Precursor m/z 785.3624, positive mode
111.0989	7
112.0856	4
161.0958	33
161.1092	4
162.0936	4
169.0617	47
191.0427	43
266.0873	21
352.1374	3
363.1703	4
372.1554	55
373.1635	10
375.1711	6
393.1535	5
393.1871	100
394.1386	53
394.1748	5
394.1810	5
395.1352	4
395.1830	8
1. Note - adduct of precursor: [2M+H]+
2. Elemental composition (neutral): C20H28N2O4S
3. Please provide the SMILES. O=C(NC1CCOC1C1CC1)c1ccc(S(=O)(=O)N2CCCCCC2)cc1
4. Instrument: Bruker timsTOF Pro 2
5. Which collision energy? 20/40/60 eV combined
6. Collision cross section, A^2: 277.4
